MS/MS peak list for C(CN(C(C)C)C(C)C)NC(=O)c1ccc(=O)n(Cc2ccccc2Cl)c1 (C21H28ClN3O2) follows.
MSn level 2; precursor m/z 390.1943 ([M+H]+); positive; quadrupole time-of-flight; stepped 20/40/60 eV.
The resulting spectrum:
strong (>30%): 125.016 [C7H6Cl+] 289.074 [C15H14ClN2O2+] 390.195 [C21H29ClN3O2+]
medium (5-30%): 246.032 [C13H9ClNO2+]
weak (<5%): 89.039 [C7H5+] 102.129 [C6H16N+]
